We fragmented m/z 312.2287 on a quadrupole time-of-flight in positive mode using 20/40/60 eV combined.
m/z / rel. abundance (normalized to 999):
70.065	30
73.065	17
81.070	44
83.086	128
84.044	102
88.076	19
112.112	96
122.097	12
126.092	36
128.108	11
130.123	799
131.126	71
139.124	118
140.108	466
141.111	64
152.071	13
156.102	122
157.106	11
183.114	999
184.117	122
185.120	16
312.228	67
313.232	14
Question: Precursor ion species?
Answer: [M+H]+
Question: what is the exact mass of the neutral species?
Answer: 311.2209
Question: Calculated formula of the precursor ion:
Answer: C16H30N3O3+
Question: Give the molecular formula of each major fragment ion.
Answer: 183.114 C9H15N2O2+, 156.102 C8H14NO2+, 140.108 C8H14NO+, 139.124 C8H15N2+, 130.123 C7H16NO+, 112.112 C7H14N+, 84.044 C4H6NO+, 83.086 C6H11+
Question: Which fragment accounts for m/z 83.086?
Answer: C6H11+
Question: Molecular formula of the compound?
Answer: C16H29N3O3
Question: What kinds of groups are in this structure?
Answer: amide, urea, morpholine
Question: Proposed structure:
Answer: CCC1CN(C(=O)NC2CCC(C(=O)NC)CC2)CC(C)O1
